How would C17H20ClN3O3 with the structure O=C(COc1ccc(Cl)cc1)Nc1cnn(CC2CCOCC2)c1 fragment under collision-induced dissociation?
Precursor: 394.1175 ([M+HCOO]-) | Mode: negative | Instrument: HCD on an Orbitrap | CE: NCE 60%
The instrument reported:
strong (>30%): 126.995 [C6H4ClO-]
medium (5-30%): 44.998 191.025 263.095 290.106 [C15H17ClN3O-]
weak (<5%): 126.011 166.030
